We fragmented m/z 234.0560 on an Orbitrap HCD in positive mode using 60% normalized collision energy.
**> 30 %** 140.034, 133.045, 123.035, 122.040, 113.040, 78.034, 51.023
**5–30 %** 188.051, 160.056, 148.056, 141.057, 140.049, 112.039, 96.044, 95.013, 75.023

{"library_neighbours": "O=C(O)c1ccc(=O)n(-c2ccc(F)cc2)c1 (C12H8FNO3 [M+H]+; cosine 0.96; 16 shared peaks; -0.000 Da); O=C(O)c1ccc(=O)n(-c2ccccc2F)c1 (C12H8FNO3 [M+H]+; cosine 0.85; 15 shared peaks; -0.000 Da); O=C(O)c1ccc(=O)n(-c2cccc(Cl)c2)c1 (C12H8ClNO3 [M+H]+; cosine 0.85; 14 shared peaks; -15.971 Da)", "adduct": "[M+H]+", "candidate_formulas": "C12H8FNO3 (-0.4 ppm), C10H10F3NS (+0.5 ppm), C7H9ClFN5O (+3.3 ppm), C6H9FN5O2P (+4.0 ppm), C6H14Cl2FN3O (-4.6 ppm); 10 CHNOPSFCl formulas within 5 ppm", "formula": "C12H8FNO3", "neutral_losses": "CH2O2 (formic acid (or H2O + CO)) to 188.051", "rdbe": "9", "smiles": "O=C(O)c1ccc(=O)n(-c2cccc(F)c2)c1"}
